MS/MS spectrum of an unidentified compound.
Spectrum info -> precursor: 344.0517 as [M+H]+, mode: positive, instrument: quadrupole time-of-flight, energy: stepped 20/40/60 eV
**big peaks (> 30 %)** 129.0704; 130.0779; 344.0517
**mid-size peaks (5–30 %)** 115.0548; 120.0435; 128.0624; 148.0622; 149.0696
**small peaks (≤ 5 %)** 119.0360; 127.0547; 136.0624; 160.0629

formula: C15H14BrN5
smiles: Brc1ccccc1C1CCCN1c1ncnc2[nH]ncc12
